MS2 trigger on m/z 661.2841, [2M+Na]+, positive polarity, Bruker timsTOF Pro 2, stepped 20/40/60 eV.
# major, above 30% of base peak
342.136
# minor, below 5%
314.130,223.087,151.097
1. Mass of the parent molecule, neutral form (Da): 319.1467
2. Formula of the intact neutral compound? C15H21N5OS
3. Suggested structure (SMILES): CC(C)CNC(=O)C(C)SCc1nnnn1-c1ccccc1
